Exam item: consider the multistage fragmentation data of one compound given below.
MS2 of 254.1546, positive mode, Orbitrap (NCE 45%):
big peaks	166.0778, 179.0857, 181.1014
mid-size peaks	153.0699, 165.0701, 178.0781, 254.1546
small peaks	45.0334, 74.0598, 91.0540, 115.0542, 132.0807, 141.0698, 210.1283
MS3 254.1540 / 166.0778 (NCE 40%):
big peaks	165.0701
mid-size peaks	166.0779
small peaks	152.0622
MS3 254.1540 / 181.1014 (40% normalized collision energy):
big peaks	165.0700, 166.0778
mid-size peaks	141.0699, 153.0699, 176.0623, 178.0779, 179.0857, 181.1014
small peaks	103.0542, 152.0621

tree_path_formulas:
C17H20NO+, minus C4H10NO gives C13H10+
C17H20NO+, minus C3H7NO gives C14H13+
Question: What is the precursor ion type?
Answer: [M+H]+
Question: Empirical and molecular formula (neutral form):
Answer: C17H19NO
Question: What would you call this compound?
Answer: Nefopam
Question: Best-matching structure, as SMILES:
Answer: CN1CCOC(c2ccccc2)c2ccccc2C1
